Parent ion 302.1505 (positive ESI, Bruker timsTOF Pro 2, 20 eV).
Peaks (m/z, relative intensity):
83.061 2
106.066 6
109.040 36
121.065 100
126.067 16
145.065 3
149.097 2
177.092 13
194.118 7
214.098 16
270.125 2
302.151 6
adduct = [M+H]+
formula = C16H19N3O3
smiles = COC(=O)C(C)C(NC(=O)c1cn[nH]c1C)c1ccccc1
